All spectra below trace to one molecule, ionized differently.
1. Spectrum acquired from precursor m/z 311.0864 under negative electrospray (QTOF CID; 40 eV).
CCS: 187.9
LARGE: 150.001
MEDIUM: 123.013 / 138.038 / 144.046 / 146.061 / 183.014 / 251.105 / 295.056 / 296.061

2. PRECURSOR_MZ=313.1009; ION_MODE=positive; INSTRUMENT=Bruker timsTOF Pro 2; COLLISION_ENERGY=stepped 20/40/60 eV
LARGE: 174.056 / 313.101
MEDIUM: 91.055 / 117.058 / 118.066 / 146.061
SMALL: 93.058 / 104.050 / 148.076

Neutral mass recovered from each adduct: 312.0937 from 311.0864 as [M-H]-; 312.0936 from 313.1009 as [M+H]+.
{"formula": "C17H16N2O2S", "fragments": "from the [M+H]+ precursor, 174.056 C10H8NO2+; 146.061 C9H8NO+; 118.066 C8H8N+; 117.058 C8H7N+; 91.055 C7H7+", "name": "N-[3-(methylsulfanyl)phenyl]-2-oxo-1,2,3,4-tetrahydroquinoline-6-carboxamide", "smiles": "CSc1cccc(NC(=O)c2ccc3c(c2)CCC(=O)N3)c1"}
